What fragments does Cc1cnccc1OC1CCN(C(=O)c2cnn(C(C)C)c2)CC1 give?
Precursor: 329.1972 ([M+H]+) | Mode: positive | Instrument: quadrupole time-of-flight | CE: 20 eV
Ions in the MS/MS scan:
137.072 999
220.145 480
110.061 172
246.124 86
95.025 35
329.198 31
